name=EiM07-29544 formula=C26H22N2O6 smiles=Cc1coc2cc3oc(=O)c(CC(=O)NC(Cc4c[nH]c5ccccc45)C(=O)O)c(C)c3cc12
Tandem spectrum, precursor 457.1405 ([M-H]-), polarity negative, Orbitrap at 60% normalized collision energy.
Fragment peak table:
116.050:100 142.065:45 74.024:31 185.059:25 203.081:22 82.029:19 227.070:18 146.060:16
